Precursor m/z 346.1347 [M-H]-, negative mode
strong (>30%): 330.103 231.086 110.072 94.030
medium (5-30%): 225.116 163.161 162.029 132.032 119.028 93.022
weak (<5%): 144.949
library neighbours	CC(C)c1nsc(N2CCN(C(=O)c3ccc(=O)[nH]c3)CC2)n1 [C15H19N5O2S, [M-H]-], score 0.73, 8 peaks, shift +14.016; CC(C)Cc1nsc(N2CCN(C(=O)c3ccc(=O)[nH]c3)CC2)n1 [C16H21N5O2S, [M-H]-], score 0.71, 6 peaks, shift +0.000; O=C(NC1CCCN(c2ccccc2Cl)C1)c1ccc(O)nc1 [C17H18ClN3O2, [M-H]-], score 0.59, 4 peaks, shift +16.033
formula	C16H21N5O2S
fragments	330.103 C15H16N5O2S-; 225.116 C10H17N4S-; 94.030 C5H4NO-
groups	amide; pyridine; piperazine
name	5-[4-(3-tert-butyl-1,2,4-thiadiazol-5-yl)piperazine-1-carbonyl]-1,2-dihydropyridin-2-one
smiles	CC(C)(C)c1nsc(N2CCN(C(=O)c3ccc(=O)[nH]c3)CC2)n1
instrument	Bruker timsTOF Pro 2
collision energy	60 eV
ccs	201.8
